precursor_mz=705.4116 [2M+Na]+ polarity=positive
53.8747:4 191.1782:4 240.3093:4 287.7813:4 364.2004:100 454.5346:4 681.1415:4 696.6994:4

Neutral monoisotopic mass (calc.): 341.2103. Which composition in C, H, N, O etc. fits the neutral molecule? C20H27N3O2. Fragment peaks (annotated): 364.2004 C20H27N3NaO2+. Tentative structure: CC(C)(C)n1cc(C(=O)N2CCC(COc3ccccc3)CC2)cn1. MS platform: Bruker timsTOF Pro 2. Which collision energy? 60 eV. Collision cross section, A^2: 285.5.
